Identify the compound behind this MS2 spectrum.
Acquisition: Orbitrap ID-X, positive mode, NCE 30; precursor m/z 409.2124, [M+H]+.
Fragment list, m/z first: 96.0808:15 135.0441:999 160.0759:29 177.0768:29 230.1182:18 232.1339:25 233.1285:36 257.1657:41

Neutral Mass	408.2049
Precursor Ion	C24H29N2O4+
Fragments	257.1657 C16H21N2O+; 233.1285 C13H17N2O2+; 135.0441 C8H7O2+
Diagnostic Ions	135.0441 = methylenedioxybenzyl or methoxybenzoyl
Formula	C24H28N2O4
Rdbe	12
Groups	amide, methoxy, benzene ring, piperidine
Smiles	COc1ccccc1C(=O)N1CCC(COc2ccccc2C(=O)NC2CC2)CC1
